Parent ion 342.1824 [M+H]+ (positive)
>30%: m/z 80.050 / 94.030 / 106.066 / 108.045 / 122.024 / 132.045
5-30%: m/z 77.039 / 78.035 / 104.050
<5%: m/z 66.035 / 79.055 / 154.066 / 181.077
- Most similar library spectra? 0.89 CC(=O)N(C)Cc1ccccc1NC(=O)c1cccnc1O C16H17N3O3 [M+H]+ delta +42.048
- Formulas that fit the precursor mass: C12H29ClN5O2P (+1.1 ppm), C19H23N3O3 (+3.5 ppm), C11H28ClN7OS (-3.9 ppm), C19H23F4N (-4.5 ppm), C9H21F2N9O3 (+4.6 ppm); 41 CHNOPSFCl formulas within 10 ppm
- Neutral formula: C19H23N3O3
- Diagnostic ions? 77.039 = phenyl
- SMILES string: CC1CN(Cc2ccccc2NC(=O)c2cccnc2O)CC(C)O1
- Which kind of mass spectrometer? Bruker timsTOF Pro 2
- Collision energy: 60 eV
- CCS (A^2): 182.1
